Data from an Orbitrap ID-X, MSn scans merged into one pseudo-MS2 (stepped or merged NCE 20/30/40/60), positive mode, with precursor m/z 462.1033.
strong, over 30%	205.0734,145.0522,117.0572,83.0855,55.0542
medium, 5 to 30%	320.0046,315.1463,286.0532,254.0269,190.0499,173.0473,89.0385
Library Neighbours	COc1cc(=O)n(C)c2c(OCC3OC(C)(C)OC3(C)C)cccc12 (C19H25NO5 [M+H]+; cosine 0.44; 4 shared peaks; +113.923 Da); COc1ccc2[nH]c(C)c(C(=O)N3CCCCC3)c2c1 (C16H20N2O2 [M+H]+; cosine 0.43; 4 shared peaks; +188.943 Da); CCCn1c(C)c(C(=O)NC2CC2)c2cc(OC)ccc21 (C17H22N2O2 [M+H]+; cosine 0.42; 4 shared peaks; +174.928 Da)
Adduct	[M+H]+
Candidate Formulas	C15H17F6N5O3S (+0.9 ppm), C22H23NO6S2 (-1.4 ppm), C34H11N3 (+1.6 ppm), C12H25Cl2N9O2S2 (+2.3 ppm); 176 CHNOPSFCl formulas within 5 ppm
Formula	C22H23NO6S2
Groups	ester, amide, methoxy, sulfonamide, benzene ring, furan, thiophene
Smiles	COC(=O)c1c(C)oc2ccc(N(C(=O)C3CCCCC3)S(=O)(=O)c3cccs3)cc12
